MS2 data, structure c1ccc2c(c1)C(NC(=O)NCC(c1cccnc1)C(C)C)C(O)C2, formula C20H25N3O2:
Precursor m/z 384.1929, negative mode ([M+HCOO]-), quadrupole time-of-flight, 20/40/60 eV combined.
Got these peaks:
**big peaks (>30%)** 338.1874 [C20H24N3O2-], 320.1764 [C20H22N3O-], 130.0661 [C9H8N-]
**mid-size peaks (5-30%)** 148.0764 [C9H10NO-]
**small peaks (<5%)** 384.1932, 191.0830 [C10H11N2O2-], 173.0708 [C10H9N2O-], 128.0508 [C9H6N-]
